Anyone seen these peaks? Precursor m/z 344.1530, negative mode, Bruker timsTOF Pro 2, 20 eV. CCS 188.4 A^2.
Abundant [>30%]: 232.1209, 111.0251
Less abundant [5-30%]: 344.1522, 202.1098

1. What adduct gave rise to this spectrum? [M-H]-
2. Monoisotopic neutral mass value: 345.1601
3. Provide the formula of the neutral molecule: C17H20FN5O2
4. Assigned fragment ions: 232.1209 C11H14N5O-; 202.1098 C10H12N5-; 111.0251 C6H4FO-
5. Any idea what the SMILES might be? OC(CNc1cc(C(C)C)nc2ncnn12)COc1cccc(F)c1
